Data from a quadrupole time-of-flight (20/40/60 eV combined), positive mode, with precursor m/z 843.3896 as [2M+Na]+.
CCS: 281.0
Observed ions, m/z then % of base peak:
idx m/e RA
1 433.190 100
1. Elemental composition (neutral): C24H27FN2O3
2. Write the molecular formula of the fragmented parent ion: C48H54F2N4NaO6+
